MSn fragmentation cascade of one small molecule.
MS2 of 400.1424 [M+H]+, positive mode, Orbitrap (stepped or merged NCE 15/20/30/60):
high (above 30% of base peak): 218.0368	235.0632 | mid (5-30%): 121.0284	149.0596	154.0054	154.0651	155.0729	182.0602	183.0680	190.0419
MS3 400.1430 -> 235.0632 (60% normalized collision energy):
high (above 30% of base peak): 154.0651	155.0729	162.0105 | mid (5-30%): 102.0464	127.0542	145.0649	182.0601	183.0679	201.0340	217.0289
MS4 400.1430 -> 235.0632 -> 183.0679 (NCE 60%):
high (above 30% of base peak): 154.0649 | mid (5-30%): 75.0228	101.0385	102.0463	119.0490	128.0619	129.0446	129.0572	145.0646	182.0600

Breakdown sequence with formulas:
C21H23ClN3O3+ -(C9H11NO2)-> C12H12ClN2O+ -(C3O)-> C9H12ClN2+
{"formula": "C21H22ClN3O3", "smiles": "CCOc1ccc(C(=O)N2CCC3(CC2)NC(=O)c2cccc(Cl)c2N3)cc1", "name": "8'-CHLORO-1-(4-ETHOXYBENZOYL)-3',4'-DIHYDRO-1'H-SPIRO[PIPERIDINE-4,2'-QUINAZOLIN]-4'-ONE"}
